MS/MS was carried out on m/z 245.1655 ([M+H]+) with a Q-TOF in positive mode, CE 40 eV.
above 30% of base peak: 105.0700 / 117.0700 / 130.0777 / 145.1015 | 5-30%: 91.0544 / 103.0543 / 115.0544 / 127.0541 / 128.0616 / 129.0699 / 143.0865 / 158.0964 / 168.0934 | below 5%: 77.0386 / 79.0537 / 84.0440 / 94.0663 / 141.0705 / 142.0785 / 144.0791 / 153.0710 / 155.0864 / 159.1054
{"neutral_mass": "244.1576", "precursor_ion": "C15H21N2O+", "fragments": "145.1015 C11H13+, 130.0777 C10H10+, 105.0700 C8H9+", "diagnostic_ions": "91.0544 = benzyl/tropylium", "formula": "C15H20N2O", "rdbe": "7", "smiles": "Cc1cccc(C2CC(NC3(C(N)=O)CC3)C2)c1"}
